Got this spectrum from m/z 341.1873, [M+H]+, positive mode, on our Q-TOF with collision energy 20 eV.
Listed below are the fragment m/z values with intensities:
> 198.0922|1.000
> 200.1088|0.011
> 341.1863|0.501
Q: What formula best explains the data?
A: C20H24N2O3
Q: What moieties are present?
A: tertiary amine, benzene ring, pyridine, morpholine
Q: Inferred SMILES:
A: c1ccc(COc2cccc(CN3CCOCC34CCOC4)c2)nc1
